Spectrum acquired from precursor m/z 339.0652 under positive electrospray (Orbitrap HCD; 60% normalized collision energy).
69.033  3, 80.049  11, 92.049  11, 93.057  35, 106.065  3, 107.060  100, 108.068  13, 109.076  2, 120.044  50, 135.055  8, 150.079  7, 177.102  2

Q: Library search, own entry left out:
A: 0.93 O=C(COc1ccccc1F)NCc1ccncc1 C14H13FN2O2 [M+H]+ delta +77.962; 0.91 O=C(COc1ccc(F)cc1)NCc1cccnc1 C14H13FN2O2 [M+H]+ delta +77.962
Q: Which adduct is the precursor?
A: [M+H]+
Q: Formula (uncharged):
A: C16H16Cl2N2O2
Q: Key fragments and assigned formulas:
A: 150.079 C8H10N2O+; 135.055 C7H7N2O+; 120.044 C7H6NO+; 108.068 C6H8N2+; 107.060 C6H7N2+; 93.057 C6H7N+; 92.049 C6H6N+; 80.049 C5H6N+
Q: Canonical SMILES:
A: O=C(CCCOc1ccc(Cl)cc1Cl)NCc1ccncc1
Q: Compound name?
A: 4-(2,4-dichlorophenoxy)-N-(pyridin-4-ylmethyl)butanamide
